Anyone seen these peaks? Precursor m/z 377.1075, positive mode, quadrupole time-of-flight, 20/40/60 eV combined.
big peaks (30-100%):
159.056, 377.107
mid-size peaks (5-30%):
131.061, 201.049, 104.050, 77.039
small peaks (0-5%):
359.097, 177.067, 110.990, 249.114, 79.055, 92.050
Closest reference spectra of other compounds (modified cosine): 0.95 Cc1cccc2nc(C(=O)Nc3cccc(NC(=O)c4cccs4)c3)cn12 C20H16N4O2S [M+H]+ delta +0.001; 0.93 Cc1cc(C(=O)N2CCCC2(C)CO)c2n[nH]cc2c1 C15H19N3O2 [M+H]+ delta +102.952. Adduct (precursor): [M+H]+. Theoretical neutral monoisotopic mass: 376.0994. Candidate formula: C20H16N4O2S. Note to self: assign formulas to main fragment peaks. 201.049 C11H9N2S+, 159.056 C9H7N2O+, 131.061 C8H7N2+, 104.050 C7H6N+, 77.039 C6H5+. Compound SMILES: Cc1ccn2cc(C(=O)Nc3cccc(NC(=O)c4cccs4)c3)nc2c1. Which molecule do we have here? 7-methyl-N-[3-(thiophene-2-amido)phenyl]imidazo[1,2-a]pyridine-2-carboxamide.
